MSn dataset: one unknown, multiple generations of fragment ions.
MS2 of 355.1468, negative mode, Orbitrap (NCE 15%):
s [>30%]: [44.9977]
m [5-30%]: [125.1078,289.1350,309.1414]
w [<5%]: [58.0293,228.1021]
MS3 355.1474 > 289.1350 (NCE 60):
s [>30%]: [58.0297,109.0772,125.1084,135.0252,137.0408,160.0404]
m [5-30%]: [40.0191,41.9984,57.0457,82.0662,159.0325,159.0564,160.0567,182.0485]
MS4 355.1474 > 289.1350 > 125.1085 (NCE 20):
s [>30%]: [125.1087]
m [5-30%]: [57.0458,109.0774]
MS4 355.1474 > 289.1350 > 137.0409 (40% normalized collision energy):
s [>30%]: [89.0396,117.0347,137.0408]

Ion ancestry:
C17H21F2N2O4- -(CH3FO2)-> C16H18FN2O2- -(C9H5FO2)-> C7H13N2-
{"adduct": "[M+HCOO]-", "formula": "C16H20F2N2O2", "smiles": "CC(=O)NC(CC(=O)NC1CCCC1)c1c(F)cccc1F", "name": "N-cyclopentyl-3-(2,6-difluorophenyl)-3-acetamidopropanamide"}
